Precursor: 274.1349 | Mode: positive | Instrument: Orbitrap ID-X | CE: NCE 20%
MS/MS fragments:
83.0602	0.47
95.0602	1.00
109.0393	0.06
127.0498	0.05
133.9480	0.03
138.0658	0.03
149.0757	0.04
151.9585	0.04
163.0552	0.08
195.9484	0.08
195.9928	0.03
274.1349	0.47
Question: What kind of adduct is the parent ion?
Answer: [M+H]+
Question: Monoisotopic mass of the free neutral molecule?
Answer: 273.1277
Question: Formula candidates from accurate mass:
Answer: C15H16FN3O (-0.4 ppm), C7H18ClF2N7 (-1.5 ppm), C18H15N3 (+3.8 ppm), C10H16F5N3 (+4.3 ppm); 7 CHNOPSFCl formulas within 5 ppm
Question: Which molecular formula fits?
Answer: C15H16FN3O
Question: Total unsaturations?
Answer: 9
Question: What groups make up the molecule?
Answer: amide, benzene ring, pyrazole, aryl fluoride
Question: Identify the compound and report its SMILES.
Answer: Cc1[nH]ncc1CNC(=O)C1CC1c1ccc(F)cc1
